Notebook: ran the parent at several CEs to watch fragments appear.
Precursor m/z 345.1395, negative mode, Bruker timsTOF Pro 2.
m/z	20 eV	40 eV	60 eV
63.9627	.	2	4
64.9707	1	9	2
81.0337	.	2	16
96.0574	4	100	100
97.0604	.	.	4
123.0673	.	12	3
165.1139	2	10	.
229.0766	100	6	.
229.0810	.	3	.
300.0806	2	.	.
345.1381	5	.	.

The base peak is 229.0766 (C8H13N4O2S-) when the collision energy is low and 96.0574 (C4H6N3-) when it is high.
{"adduct": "[M-H]-", "fragments": "229.0766 C8H13N4O2S-; 123.0673 C5H7N4-; 96.0574 C4H6N3-", "formula": "C17H22N4O2S", "smiles": "CCc1nc2n(n1)CCCC2NS(=O)(=O)C1Cc2ccccc2C1"}
